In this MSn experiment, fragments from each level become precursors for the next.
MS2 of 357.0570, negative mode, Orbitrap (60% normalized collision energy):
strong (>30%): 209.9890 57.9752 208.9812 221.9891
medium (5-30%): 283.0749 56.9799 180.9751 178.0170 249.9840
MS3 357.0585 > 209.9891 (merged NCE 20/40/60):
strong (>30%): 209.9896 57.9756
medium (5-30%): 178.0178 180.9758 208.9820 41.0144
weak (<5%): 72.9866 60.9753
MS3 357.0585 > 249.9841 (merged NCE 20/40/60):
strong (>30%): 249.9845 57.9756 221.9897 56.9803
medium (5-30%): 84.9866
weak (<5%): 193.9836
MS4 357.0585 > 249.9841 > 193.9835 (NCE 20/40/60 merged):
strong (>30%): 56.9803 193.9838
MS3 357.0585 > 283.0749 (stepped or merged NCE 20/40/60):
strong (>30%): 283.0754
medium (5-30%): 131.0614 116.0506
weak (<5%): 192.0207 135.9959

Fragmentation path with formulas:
C17H14ClN4OS- -(C9H9NO)-> C8H5ClN3S-
C17H14ClN4OS- -(C7H9N)-> C10H5ClN3OS- -(CN2O)-> C9H5ClNS-
{"adduct": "[M-H]-", "formula": "C17H15ClN4OS", "smiles": "n1[nH]c(-c2ccc(Cl)cc2)nc1SCC(=O)Nc1ccccc1C"}
